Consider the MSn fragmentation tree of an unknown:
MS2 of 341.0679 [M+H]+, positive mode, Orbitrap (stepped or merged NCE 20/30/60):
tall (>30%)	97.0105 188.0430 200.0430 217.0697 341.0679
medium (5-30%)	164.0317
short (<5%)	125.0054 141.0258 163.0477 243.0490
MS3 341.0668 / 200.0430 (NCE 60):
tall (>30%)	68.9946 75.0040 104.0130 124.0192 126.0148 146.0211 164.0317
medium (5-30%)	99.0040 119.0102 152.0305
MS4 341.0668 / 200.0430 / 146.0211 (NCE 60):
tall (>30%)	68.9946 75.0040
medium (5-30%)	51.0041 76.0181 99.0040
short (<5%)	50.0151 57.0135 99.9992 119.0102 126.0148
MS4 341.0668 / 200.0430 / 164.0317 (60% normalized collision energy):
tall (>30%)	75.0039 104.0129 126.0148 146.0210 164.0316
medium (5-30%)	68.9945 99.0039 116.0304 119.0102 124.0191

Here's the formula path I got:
C14H12F3N4OS+, minus C6H7NOS gives C8H5F3N3+, minus C2H2N2 gives C6H3F3N+
1. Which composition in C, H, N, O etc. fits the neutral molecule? C14H11F3N4OS
2. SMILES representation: C(C(=O)NCc1nnc2cc(C(F)(F)F)ccn12)c1ccsc1
